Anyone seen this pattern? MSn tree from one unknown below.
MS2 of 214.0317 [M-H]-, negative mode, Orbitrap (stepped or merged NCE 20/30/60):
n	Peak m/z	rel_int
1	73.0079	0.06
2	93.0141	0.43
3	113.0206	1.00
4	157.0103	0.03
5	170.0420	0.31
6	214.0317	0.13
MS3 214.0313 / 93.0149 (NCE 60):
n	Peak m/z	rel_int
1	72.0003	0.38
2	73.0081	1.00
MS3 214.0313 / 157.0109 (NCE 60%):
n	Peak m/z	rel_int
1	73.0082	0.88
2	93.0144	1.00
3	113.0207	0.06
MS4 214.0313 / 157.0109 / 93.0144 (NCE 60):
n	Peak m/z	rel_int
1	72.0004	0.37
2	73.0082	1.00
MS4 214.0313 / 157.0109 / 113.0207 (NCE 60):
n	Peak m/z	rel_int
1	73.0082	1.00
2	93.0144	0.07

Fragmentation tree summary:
C9H6F2NO3-, minus C3H4FNO3 gives C6H2F-
C9H6F2NO3-, minus C2H3NO gives C7H3F2O2-, minus CHFO2 gives C6H2F-
C9H6F2NO3-, minus C2H3NO gives C7H3F2O2-, minus CO2 gives C6H3F2-
Question: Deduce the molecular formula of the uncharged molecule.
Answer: C9H7F2NO3
Question: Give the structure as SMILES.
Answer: c1(F)ccc(C(=O)NCC(=O)O)cc1F
Question: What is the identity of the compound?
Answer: 2-[(3,4-difluorophenyl)formamido]acetic acid
